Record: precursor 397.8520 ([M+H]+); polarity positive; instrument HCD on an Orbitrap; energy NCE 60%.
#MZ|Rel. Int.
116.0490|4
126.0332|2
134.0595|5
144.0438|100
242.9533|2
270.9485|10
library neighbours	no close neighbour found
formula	C9H5I2NO
fragments	270.9485 C9H6INO+, 144.0438 C9H6NO+, 116.0490 C8H6N+
class	Organoheterocyclic compounds > Quinolines and derivatives > Haloquinolines
name	iodoquinol
smiles	Oc1c(I)cc(I)c2cccnc12
